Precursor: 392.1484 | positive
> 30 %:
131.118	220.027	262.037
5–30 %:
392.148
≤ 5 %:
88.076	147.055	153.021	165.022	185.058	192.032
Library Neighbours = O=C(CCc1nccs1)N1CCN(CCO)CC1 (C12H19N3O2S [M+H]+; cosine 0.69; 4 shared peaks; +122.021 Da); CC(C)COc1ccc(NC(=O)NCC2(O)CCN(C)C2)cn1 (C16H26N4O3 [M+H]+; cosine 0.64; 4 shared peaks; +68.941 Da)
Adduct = [M+H]+
Candidate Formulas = C18H22ClN5O3 (0.0 ppm), C15H25N3O7S (-0.5 ppm), C17H30NO3PS2 (+1.7 ppm), C14H23FN5O5P (-2.5 ppm), C13H31Cl2N5S2 (+3.4 ppm); 58 CHNOPSFCl formulas within 5 ppm
Formula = C18H22ClN5O3
Name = N-[2-(2-chlorophenyl)-4-[4-(2-hydroxyethyl)piperazine-1-carbonyl]pyrazol-3-yl]acetamide
Smiles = CC(=O)Nc1c(C(=O)N2CCN(CCO)CC2)cnn1-c1ccccc1Cl
Instrument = Orbitrap ID-X
Collision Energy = NCE 20/30/60 merged
